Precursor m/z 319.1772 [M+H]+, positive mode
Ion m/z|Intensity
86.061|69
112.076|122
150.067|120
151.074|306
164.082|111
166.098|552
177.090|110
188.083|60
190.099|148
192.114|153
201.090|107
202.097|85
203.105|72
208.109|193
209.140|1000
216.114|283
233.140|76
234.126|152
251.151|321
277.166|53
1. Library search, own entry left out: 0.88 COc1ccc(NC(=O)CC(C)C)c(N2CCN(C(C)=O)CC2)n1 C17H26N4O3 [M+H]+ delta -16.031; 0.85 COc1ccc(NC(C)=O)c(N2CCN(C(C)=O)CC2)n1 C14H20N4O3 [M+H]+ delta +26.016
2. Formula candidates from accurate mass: C16H22N4O3 (+2.3 ppm), C16H30O2S2 (+3.8 ppm), C15H26O7 (+6.5 ppm); 24 CHNOPSFCl formulas within 10 ppm
3. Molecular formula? C16H22N4O3
4. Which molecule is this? N-[2-(4-acetylpiperazin-1-yl)-6-methoxypyridin-3-yl]cyclopropanecarboxamide
5. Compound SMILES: N1(C(C)=O)CCN(c2nc(OC)ccc2NC(=O)C2CC2)CC1
6. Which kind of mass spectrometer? Bruker timsTOF Pro 2
7. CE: 40 eV
8. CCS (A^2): 175.0
